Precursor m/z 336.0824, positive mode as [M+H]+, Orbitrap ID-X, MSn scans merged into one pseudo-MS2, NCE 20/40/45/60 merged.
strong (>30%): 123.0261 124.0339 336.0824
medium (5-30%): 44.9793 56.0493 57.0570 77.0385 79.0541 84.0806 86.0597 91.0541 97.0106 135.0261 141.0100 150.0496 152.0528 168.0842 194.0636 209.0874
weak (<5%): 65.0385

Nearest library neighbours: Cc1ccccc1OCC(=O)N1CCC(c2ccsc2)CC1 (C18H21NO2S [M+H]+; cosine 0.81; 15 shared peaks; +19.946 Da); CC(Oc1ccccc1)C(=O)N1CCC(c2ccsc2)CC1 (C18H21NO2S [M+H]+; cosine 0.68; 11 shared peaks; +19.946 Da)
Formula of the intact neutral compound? C17H18ClNO2S
Present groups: amide, benzene ring, piperidine, thiophene, aryl chloride
Connectivity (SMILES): O=C(COc1ccc(Cl)cc1)N1CCC(c2ccsc2)CC1
